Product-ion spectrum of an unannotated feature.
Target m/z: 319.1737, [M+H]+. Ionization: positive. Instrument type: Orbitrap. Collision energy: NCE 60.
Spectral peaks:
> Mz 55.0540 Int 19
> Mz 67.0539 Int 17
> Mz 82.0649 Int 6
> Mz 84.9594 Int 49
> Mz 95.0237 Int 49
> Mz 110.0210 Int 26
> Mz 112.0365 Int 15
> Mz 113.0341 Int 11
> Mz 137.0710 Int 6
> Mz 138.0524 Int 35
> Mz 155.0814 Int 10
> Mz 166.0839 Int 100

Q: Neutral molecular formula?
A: C14H21F3N4O
Q: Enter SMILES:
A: C(F)(F)(F)CN1CCCC(NC(=O)c2ccn(C(C)C)n2)C1
